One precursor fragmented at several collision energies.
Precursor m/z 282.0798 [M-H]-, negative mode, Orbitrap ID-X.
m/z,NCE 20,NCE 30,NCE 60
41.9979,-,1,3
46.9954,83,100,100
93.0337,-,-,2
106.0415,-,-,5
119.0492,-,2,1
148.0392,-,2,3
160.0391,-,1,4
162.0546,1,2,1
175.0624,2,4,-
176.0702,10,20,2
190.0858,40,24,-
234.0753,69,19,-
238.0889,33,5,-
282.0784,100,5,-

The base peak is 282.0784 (C13H16NO4S-) when the collision energy is low and 46.9954 (CH3S-) when it is high.
{"fragments": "238.0889 C12H16NO2S-; 234.0753 C12H12NO4-; 190.0858 C11H12NO2-; 176.0702 C10H10NO2-; 46.9954 CH3S-", "formula": "C13H17NO4S", "smiles": "COc1ccc(C(=O)NC(CCSC)C(=O)O)cc1", "name": "2-[(4-methoxyphenyl)formamido]-4-(methylsulfanyl)butanoic acid"}
